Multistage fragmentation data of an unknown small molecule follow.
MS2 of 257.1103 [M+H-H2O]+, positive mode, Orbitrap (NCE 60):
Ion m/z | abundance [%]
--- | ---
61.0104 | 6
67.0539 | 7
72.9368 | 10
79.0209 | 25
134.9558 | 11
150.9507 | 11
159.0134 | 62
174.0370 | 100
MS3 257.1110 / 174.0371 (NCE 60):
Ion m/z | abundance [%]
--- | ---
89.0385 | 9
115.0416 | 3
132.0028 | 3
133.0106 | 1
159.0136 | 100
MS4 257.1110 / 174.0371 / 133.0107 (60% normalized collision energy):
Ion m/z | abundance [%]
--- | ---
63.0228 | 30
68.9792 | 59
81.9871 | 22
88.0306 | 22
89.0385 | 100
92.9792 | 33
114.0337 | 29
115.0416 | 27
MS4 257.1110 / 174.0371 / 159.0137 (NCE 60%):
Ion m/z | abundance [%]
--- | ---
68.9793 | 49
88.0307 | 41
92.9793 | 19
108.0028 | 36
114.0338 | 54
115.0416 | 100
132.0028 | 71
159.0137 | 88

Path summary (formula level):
C15H17N2S+, minus C5H9N gives C10H8NS+, minus C2H3N gives C8H5S+
C15H17N2S+, minus C5H9N gives C10H8NS+, minus CH3 gives C9H5NS+
{"formula": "C15H18N2OS", "smiles": "CN(C(=O)c1cc2ccccc2s1)C(CN)C1CC1"}
